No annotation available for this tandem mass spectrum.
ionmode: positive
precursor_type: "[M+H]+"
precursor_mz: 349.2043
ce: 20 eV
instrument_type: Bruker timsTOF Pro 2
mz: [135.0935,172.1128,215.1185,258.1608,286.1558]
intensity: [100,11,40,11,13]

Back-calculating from [M+H]+, 349.2043 - 1.0073 yields a neutral mass of 348.1970 Da.
Mass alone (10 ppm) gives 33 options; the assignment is C18H25FN4O2, error +2.5 ppm, RDBE 8.
Key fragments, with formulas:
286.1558 C16H20N3O2+, loss of C2H6FN
135.0935 C5H12FN2O+, loss of C13H14N2O
Fragment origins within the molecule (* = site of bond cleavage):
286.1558 *C(=O)C(C)NC(=O)NCCc1cn(C)c2cc(C)ccc12
135.0935 *NC(C)C(=O)NCCF
Answer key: 2-({[2-(1,6-dimethyl-1H-indol-3-yl)ethyl]carbamoyl}amino)-N-(2-fluoroethyl)propanamide (C18H25FN4O2); SMILES Cc1ccc2c(CCNC(=O)NC(C)C(=O)NCCF)cn(C)c2c1
Note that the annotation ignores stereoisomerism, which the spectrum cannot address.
